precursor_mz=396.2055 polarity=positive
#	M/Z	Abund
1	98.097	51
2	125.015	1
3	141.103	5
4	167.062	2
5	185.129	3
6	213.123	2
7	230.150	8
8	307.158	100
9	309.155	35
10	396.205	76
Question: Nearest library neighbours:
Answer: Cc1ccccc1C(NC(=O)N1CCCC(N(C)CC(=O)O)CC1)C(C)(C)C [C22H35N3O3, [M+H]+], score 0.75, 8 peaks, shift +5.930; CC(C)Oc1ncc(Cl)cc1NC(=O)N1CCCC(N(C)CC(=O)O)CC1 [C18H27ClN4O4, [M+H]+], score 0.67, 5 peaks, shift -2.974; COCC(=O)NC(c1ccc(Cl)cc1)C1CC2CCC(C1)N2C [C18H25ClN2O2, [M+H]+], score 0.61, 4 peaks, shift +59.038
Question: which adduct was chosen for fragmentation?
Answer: [M+H]+
Question: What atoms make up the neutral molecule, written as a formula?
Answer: C20H30ClN3O3
Question: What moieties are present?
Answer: carboxylic acid, tertiary amine, urea, benzene ring, aryl chloride
Question: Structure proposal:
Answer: CC(C)C(NC(=O)N1CCCC(N(C)CC(=O)O)CC1)c1ccccc1Cl
Question: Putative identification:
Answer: 2-[(1-{[1-(2-chlorophenyl)-2-methylpropyl]carbamoyl}azepan-4-yl)(methyl)amino]acetic acid
Question: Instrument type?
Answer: Bruker timsTOF Pro 2
Question: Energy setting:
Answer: 20 eV
Question: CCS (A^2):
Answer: 191.8
